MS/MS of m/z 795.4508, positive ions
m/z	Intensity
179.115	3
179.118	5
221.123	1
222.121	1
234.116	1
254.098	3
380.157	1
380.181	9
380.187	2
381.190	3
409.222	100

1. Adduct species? [2M+Na]+
2. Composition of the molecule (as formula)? C21H30N4O3
3. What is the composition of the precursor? C42H60N8NaO6+
4. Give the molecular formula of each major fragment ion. 409.222 C21H30N4NaO3+
5. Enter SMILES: CCOc1cccc2[nH]cc(CCNC(=O)N3CCCC(CNC(C)=O)C3)c12
6. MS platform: Bruker timsTOF Pro 2
7. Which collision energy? 60 eV
8. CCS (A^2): 273.4
